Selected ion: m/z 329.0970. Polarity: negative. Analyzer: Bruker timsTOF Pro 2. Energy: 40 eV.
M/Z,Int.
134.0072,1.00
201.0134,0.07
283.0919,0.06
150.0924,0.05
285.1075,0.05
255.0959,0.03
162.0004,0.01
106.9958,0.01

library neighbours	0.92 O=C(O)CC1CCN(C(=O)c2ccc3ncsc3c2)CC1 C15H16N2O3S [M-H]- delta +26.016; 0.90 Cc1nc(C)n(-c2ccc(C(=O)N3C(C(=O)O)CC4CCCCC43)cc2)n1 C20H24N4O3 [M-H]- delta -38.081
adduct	[M-H]-
formula	C17H18N2O3S
neutral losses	CH2O2 (formic acid (or H2O + CO)) to 283.0919
groups	carboxylic acid; amide; benzene ring; pyrrolidine; thiazole
smiles	O=C(O)C1CC2CCCCC2N1C(=O)c1ccc2ncsc2c1
